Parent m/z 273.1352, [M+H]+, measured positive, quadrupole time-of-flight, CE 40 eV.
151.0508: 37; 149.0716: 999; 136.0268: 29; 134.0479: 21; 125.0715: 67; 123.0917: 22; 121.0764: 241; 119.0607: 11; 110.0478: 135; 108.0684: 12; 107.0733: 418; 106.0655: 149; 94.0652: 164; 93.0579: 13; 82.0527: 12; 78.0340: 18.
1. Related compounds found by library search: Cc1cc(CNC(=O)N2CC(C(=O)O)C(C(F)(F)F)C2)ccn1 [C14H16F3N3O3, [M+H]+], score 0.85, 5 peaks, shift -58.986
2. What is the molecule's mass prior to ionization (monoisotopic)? 272.1273
3. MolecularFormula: C14H16N4O2
4. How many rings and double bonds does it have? 9
5. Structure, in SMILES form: COc1ncccc1NC(=O)NCc1ccncc1C
